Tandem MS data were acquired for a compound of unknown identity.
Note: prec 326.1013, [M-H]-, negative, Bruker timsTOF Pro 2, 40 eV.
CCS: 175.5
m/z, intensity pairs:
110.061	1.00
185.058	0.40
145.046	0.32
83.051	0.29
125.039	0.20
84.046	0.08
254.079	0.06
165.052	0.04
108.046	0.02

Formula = C16H16F3NO3
Smiles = O=C(O)C1(C(=O)N2CCC(c3cccc(C(F)(F)F)c3)C2)CC1
Name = 1-{3-[3-(trifluoromethyl)phenyl]pyrrolidine-1-carbonyl}cyclopropane-1-carboxylic acid
